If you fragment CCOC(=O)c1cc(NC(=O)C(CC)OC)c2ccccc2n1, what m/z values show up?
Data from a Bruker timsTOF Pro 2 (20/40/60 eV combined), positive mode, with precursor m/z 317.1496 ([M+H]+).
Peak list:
    [116.0498, 36]
    [143.0609, 44] [C9H7N2+]
    [189.0667, 15] [C10H9N2O2+]
    [211.0877, 16] [C13H11N2O+]
    [217.0976, 47] [C12H13N2O2+]
    [243.1139, 20] [C14H15N2O2+]
    [257.1292, 18] [C15H17N2O2+]
    [317.1504, 100] [C17H21N2O4+]
